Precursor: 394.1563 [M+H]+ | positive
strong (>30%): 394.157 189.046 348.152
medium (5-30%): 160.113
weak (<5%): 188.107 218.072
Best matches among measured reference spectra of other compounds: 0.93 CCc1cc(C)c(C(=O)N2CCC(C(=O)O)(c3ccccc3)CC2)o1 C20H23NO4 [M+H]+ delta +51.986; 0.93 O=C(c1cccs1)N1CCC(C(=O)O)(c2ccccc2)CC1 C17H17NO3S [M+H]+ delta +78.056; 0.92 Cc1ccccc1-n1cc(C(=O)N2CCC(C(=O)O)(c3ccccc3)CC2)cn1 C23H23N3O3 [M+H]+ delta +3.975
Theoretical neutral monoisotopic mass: 393.1489
Which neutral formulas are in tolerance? C22H20FN3O3 (+0.4 ppm), C24H24ClNO2 (-1.4 ppm), C15H25FN3O6P (+6.4 ppm); 121 CHNOPSFCl formulas within 10 ppm
Molecular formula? C22H20FN3O3
So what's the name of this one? 1-[3-fluoro-4-(1H-pyrazol-1-yl)benzoyl]-4-phenylpiperidine-4-carboxylic acid
Can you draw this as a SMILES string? O=C(c1ccc(-n2cccn2)c(F)c1)N1CCC(C(=O)O)(c2ccccc2)CC1
Which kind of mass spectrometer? Bruker timsTOF Pro 2
Energy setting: 20 eV
CCS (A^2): 197.6
